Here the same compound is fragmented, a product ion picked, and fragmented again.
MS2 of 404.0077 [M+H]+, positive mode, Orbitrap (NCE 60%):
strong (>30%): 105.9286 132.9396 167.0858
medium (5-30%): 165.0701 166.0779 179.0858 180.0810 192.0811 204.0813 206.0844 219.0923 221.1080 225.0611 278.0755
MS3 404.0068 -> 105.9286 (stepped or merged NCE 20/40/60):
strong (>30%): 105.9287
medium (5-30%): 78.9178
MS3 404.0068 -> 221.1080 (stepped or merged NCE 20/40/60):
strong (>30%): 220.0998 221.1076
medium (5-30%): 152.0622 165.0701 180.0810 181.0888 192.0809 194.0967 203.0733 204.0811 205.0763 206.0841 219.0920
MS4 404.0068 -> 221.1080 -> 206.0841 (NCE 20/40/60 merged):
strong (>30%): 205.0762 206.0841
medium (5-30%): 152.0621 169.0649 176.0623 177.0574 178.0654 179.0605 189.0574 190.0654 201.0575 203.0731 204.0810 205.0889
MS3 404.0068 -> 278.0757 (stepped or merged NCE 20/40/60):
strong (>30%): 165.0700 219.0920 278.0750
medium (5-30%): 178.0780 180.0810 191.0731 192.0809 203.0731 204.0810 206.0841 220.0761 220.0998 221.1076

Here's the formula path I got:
C17H15BrN3O2S+ -(CH3BrO2)-> C16H12N3S+
Formula: C17H14BrN3O2S
Class: Triazoles
Smiles: O=C(O)CSc1nnc(Br)n1-c1ccc(C2CC2)c2ccccc12
Name: Lesinurad
